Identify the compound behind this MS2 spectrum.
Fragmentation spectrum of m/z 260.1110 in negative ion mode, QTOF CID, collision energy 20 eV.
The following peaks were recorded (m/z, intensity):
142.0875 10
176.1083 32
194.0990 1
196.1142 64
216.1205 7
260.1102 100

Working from [M-H]-: M = 260.1110 + 1.0073 = 261.1183 Da.
Of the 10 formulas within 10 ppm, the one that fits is C12H17F2NO3 (+2.4 ppm, RDBE 4).
Peak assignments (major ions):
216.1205 C11H16F2NO-, loss of carbon dioxide (CO2)
196.1142 C11H15FNO-, loss of CHFO2
176.1083 C11H14NO-, loss of CH2F2O2
142.0875 C7H12NO2-, loss of C5H4F2O
Compound: C(=O)(O)C1C(C)CCCN1C(=O)C1CC(F)(F)C1; Formula: C12H17F2NO3
